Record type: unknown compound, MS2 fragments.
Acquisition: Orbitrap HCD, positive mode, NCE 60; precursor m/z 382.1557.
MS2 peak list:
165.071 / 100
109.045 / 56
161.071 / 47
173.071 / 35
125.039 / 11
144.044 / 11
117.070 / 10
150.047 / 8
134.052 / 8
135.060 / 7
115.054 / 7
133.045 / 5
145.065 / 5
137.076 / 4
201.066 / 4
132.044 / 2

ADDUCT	[M+H]+
FRAGMENTS	173.071 C10H9N2O+; 165.071 C10H10FO+; 161.071 C9H9N2O+; 144.044 C9H6NO+; 134.052 C9H7F+; 125.039 C7H6FO+; 117.070 C9H9+; 109.045 C7H6F+
FORMULA	C21H20FN3O3
GROUPS	amide, methoxy, benzene ring, pyrimidine, aryl fluoride
SMILES	COc1cc2c(cc1F)CCC2NC(=O)Cn1c(C)nc2ccccc2c1=O
